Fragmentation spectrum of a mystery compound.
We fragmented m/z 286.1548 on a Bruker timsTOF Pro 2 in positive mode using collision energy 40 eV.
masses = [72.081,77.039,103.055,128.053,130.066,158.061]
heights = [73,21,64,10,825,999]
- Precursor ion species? [M+H]+
- Anyone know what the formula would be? C16H19N3O2
- What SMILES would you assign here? N(CC(=O)N1CCCC1)C(=O)c1cccc2c1ccn2C
